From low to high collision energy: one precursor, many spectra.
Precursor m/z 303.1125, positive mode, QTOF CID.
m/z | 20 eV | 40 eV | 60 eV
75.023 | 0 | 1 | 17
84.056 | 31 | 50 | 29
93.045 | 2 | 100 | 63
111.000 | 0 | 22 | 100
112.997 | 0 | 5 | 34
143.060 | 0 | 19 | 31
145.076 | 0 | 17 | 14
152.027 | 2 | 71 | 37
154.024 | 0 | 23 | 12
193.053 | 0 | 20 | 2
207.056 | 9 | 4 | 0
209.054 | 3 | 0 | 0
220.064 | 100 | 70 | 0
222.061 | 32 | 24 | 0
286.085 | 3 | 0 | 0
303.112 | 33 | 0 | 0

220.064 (C11H11ClN3+) is most intense at low collision energy but is overtaken by 111.000 (C6H4Cl+) at high collision energy.
ADDUCT: [M+H]+
FORMULA: C14H15ClN6
SMILES: n1(-c2cccc(Cl)c2)ncc(NCc2ncnn2C)c1C
